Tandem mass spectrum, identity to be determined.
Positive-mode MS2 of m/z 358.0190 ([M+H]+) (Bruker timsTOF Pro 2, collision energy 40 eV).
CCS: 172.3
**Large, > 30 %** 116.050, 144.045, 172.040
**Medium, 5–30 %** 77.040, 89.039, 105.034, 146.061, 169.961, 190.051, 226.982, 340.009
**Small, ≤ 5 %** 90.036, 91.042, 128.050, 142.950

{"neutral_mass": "357.0113", "fragments": "172.040 C10H6NO2+; 144.045 C9H6NO+; 116.050 C8H6N+", "formula": "C16H12BrN3O2", "rdbe": "12", "smiles": "Cc1cnc(NC(=O)c2coc(-c3ccccc3)n2)c(Br)c1"}
